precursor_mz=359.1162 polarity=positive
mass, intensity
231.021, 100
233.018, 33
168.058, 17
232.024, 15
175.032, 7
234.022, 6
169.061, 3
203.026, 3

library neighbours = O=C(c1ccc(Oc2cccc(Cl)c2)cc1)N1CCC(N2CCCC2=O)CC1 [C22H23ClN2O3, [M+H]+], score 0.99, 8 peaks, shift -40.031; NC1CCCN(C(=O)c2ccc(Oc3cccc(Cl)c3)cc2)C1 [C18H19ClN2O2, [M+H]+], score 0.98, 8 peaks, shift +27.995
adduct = [M+H]+
neutral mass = 358.1084
formula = C19H19ClN2O3
fragments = 231.021 C13H8ClO2+; 175.032 C11H8Cl+
smiles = Clc1cccc(Oc2ccc(C(=O)N3CCC(CC(N)=O)C3)cc2)c1
instrument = Bruker timsTOF Pro 2
collision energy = 40 eV
ccs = 190.2
